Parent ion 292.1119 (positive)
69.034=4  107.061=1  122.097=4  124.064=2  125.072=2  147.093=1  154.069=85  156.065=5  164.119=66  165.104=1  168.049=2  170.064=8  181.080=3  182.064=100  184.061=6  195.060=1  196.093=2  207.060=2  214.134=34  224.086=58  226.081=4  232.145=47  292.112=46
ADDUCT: [M+H]+
FORMULA: C14H17N3O2S
PRECURSOR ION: C14H18N3O2S+
SMILES: O=c1sc2c(n1Cc1noc(C3CC3)n1)CCCCC2
INSTRUMENT: Bruker timsTOF Pro 2
COLLISION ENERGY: 20 eV
CCS: 165.4
